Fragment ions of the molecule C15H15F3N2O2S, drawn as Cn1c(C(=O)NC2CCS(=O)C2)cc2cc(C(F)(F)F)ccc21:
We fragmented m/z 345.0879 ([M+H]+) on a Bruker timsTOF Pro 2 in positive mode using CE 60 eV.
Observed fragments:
85.011 4
103.020 2
103.023 2
157.026 100
198.053 9
226.047 21
CCS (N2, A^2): 179.8
